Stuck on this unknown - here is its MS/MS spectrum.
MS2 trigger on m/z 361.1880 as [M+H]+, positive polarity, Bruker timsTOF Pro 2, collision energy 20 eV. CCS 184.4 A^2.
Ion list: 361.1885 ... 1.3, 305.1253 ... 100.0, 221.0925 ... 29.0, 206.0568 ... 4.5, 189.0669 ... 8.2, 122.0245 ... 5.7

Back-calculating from [M+H]+, 361.1880 - 1.0073 yields a neutral mass of 360.1807 Da.
We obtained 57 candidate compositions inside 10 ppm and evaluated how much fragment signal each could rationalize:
C13H27F3N4O2S +0.1 ppm, 96%
C11H24N10O2S +0.8 ppm, 100%
C18H24N4O4 +2.7 ppm, 100%
C13H25ClN8O2 +5.1 ppm, 100%
C12H25N8O3P +5.6 ppm, 97%
Tied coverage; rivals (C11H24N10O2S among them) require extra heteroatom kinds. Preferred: C18H24N4O4, +2.7 ppm, RDBE 9.
Annotated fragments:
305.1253 C14H17N4O4+, loss of C4H8
221.0925 C11H13N2O3+, loss of C7H12N2O
189.0669 C10H9N2O2+, loss of C8H16N2O2
122.0245 C6H4NO2+, loss of C12H21N3O2
Rough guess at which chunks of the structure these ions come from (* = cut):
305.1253 *Oc1cc(C(=O)N2CC(OC)CC2c2nnc(C)o2)ccn1
221.0925 *Oc1cc(C(=O)N2CC(OC)CC2*)ccn1
189.0669 *N(*)C(=O)c1ccnc(OC(C)CC)c1
122.0245 *Oc1cc(C(*)=O)ccn1
The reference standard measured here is 2-(butan-2-yloxy)-4-[(2R,4R)-4-methoxy-2-(5-methyl-1,3,4-oxadiazol-2-yl)pyrrolidine-1-carbonyl]pyridine, C18H24N4O4, Cc1nnc(C2CC(OC)CN2C(=O)c2ccnc(OC(C)CC)c2)o1.
